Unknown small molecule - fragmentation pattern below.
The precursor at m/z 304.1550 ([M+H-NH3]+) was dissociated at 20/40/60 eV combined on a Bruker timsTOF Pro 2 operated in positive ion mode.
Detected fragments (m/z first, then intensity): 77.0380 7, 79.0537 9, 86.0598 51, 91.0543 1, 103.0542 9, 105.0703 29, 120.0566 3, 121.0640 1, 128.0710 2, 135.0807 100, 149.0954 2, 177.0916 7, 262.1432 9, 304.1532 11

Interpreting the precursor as [M+H-NH3]+ gives M = 304.1550 + 16.0193, i.e. 320.1743 Da.
Neutral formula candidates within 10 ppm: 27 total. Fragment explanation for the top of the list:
C10H24N8O2S -0.1 ppm, 100%
C17H24N2O4 +2.1 ppm, 100%
C11H25N6O3P +5.3 ppm, 100%
C10H21FN8O3 +6.9 ppm, 100%
C15H23F3N2O2 +9.7 ppm, 100%
Coverage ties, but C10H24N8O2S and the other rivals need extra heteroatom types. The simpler C17H24N2O4 is right (+2.1 ppm; RDBE 7).
Explained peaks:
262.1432 C15H20NO3+, loss of C2H2O
177.0916 C11H13O2+, loss of C6H9NO2
135.0807 C9H11O+, loss of C8H11NO3
105.0703 C8H9+, loss of C9H13NO4
103.0542 C8H7+, loss of C9H15NO4
86.0598 C4H8NO+, loss of C13H14O3
79.0537 C6H7+, loss of C11H15NO4
Give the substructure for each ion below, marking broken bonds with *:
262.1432 *C1COCCN1C(=O)CC(C)c1ccccc1OC
177.0916 *C(=O)CC(C)c1ccccc1OC
135.0807 *C(C)c1ccccc1OC
105.0703 *c1ccccc1C(*)C
Confirmed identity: 2-{4-[3-(2-methoxyphenyl)butanoyl]morpholin-3-yl}acetamide, C17H24N2O4, COc1ccccc1C(C)CC(=O)N1CCOCC1CC(N)=O
